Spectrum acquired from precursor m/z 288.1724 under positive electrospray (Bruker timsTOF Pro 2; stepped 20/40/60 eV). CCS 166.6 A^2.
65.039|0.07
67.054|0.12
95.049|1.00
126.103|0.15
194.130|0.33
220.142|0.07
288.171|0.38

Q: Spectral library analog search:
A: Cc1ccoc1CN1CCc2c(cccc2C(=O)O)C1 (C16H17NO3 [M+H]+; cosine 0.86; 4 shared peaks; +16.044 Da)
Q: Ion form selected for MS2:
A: [M+H-H2O]+
Q: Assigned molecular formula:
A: C16H23N3O3
Q: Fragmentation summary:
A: 220.142 C12H18N3O+; 194.130 C10H16N3O+; 126.103 C6H12N3+; 95.049 C6H7O+; 67.054 C5H7+; 65.039 C5H5+
Q: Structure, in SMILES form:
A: C1CCC(O)(C(=O)N2CCCC(c3noc(C4CC4)n3)C2)C1
Q: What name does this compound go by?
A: 1-[3-(5-cyclopropyl-1,2,4-oxadiazol-3-yl)piperidine-1-carbonyl]cyclopentan-1-ol
